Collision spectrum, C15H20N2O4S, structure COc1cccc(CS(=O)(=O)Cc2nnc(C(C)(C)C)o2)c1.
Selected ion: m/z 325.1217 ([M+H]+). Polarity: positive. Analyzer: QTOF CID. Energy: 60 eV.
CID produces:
65.040 48 C5H5+
77.039 295 C6H5+
78.047 271 C6H6+
91.055 999 C7H7+
103.055 34 C8H7+
105.071 43 C8H9+
106.042 129 C7H6O+
121.065 755 C8H9O+
134.070 38
135.081 30
